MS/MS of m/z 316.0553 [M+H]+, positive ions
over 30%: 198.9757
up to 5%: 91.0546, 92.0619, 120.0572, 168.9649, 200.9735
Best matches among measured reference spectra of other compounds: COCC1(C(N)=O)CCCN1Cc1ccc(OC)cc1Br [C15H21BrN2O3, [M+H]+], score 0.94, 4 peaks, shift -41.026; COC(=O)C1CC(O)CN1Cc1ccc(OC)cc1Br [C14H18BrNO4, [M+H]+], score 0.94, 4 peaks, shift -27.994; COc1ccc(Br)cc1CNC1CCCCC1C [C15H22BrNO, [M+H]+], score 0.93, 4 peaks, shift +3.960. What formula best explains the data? C13H18BrNO3. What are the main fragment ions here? 198.9757 C8H8BrO+, 120.0572 C8H8O+, 91.0546 C7H7+. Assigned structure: N1(Cc2ccc(OC)cc2Br)CC(O)CC1CO. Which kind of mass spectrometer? Bruker timsTOF Pro 2. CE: 40 eV. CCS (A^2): 159.8.
